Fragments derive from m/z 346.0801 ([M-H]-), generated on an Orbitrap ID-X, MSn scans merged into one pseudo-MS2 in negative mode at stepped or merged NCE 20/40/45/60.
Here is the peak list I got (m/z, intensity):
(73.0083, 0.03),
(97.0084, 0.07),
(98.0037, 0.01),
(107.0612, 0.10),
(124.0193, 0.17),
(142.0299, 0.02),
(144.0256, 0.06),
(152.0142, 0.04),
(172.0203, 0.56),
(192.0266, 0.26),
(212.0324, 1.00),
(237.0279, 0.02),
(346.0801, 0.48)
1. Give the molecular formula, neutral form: C17H12F3N3O2
2. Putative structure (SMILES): c12[nH]cc(C(=O)Nc3cc(C)ccn3)c(=O)c1cccc2C(F)(F)F
3. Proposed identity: 4-hydroxy-N-(4-methylpyridin-2-yl)-8-(trifluoromethyl)quinoline-3-carboxamide
